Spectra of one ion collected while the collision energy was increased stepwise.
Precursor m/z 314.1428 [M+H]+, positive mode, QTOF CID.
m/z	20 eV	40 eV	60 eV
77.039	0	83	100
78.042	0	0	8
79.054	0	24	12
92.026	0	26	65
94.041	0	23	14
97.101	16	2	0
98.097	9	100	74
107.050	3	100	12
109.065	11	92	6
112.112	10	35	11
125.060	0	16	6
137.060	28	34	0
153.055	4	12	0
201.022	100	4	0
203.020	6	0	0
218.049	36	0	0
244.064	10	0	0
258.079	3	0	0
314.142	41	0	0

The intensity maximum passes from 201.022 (C8H9O4S+) at low energy to 77.039 (C6H5+) at high energy.
{"fragments": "244.064 C10H14NO4S+, 218.049 C8H12NO4S+, 201.022 C8H9O4S+, 137.060 C8H9O2+, 125.060 C7H9O2+, 112.112 C7H14N+, 109.065 C7H9O+, 107.050 C7H7O+", "formula": "C15H23NO4S", "smiles": "COc1ccc(OC)c(S(=O)(=O)N2C(C)CCCC2C)c1"}
